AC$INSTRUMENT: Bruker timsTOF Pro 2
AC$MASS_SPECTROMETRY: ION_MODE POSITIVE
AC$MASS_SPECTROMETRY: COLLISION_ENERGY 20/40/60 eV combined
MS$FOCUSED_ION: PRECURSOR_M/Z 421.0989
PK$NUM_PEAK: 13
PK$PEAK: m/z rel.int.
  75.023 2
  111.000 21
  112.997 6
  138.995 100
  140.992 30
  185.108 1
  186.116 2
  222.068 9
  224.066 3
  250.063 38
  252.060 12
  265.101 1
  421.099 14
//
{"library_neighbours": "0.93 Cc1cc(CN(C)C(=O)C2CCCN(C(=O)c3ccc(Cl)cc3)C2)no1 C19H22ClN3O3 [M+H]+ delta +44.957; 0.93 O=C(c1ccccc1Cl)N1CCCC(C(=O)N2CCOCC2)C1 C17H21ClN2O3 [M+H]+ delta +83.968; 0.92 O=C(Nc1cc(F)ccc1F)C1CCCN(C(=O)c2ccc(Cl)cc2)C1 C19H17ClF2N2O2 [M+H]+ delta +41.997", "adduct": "[M+H]+", "formula": "C20H21ClN2O4S", "precursor_ion": "C20H22ClN2O4S+", "fragments": "250.063 C13H13ClNO2+, 222.068 C12H13ClNO+, 138.995 C7H4ClO+, 111.000 C6H4Cl+", "smiles": "CS(=O)(=O)c1ccc(NC(=O)C2CCCN(C(=O)c3ccc(Cl)cc3)C2)cc1"}
